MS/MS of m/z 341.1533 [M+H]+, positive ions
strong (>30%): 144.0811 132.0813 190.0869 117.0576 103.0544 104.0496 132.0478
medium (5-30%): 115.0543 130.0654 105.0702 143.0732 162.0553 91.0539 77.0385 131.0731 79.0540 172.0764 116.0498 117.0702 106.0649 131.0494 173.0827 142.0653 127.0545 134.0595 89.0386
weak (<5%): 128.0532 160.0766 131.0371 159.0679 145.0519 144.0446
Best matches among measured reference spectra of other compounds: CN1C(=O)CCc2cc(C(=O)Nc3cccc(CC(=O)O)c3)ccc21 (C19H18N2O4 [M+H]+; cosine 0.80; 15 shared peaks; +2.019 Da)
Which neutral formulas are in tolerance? C14H18F2N6O2 (+0.3 ppm), C16H24N2O4S (+1.0 ppm), C17H20N6S (-2.9 ppm); 57 CHNOPSFCl formulas within 10 ppm
What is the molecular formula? C16H24N2O4S
Assign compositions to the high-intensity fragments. 190.0869 C11H12NO2+; 144.0811 C10H10N+; 132.0813 C9H10N+; 115.0543 C9H7+; 103.0544 C8H7+
Key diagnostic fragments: 91.0539 = benzyl/tropylium, 77.0385 = phenyl
Ring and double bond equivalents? 6
Structure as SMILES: CC(C)OCC(=O)N1CCCc2ccc(S(=O)(=O)N(C)C)cc21
MS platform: Bruker timsTOF Pro 2
Which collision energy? 60 eV
CCS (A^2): 181.6
